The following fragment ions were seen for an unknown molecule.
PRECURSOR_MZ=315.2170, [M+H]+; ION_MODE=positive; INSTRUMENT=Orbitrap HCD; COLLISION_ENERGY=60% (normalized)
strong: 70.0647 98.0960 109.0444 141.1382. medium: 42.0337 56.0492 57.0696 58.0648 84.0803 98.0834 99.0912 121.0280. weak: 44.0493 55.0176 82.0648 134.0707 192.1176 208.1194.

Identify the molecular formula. C18H26N4O. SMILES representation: Cc1ccc(-c2noc(CCN3CCN(C(C)C)CC3)n2)cc1.
